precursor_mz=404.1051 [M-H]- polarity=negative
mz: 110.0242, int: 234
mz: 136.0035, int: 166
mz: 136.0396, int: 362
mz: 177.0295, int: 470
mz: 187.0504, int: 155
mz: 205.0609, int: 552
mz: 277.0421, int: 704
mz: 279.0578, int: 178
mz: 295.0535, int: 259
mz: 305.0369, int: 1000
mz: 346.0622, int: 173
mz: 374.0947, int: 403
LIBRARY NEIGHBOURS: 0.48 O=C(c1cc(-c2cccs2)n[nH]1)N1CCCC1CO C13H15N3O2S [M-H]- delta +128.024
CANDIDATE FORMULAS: C11H21F2N5O7S (-1.5 ppm), C12H22F2N3O8P (+2.8 ppm), C19H17F2N3O5 (-3.1 ppm); 89 CHNOPSFCl formulas within 5 ppm
FORMULA: C19H17F2N3O5
CLASS: Pyridines and derivatives / Pyridinecarboxylic acids and derivatives
SMILES: CC1COC2Cn3cc(C(=O)NCc4ccc(F)cc4F)c(=O)c(O)c3C(=O)N12
NAME: Cabotegravir
INSTRUMENT: Orbitrap ID-X
COLLISION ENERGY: NCE 45%
